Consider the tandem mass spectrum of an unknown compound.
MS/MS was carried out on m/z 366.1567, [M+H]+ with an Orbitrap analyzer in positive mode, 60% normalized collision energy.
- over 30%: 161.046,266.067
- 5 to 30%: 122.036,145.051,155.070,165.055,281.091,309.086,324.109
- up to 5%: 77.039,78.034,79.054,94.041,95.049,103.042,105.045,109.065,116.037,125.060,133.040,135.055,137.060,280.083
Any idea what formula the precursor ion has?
C19H20N5O3+
Characteristic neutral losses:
C3H6 (propene) to 324.109
What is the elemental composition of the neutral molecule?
C19H19N5O3
Substructure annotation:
methoxy; benzene ring
Title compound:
6-[5-(3,5-DIMETHOXYPHENYL)-1,2,4-OXADIAZOL-3-YL]-1-(PROPAN-2-YL)-1H-1,2,3-BENZOTRIAZOLE
Output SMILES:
c1(-c2ccc3nnn(C(C)C)c3c2)noc(-c2cc(OC)cc(OC)c2)n1
